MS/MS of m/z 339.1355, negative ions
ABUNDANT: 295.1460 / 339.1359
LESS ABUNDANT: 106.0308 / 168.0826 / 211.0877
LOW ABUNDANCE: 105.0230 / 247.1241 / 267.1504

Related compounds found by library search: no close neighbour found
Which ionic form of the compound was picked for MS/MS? [M-H]-
Chemical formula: C19H20N2O4
Can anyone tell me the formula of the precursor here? C19H19N2O4-
Assigned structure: O=C(O)c1cccc(C(=O)N(Cc2ccccc2)CC2CCCO2)n1
Identify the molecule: 6-{benzyl[(oxolan-2-yl)methyl]carbamoyl}pyridine-2-carboxylic acid
MS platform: Bruker timsTOF Pro 2
Collision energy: 20 eV
Collision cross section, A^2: 186.2
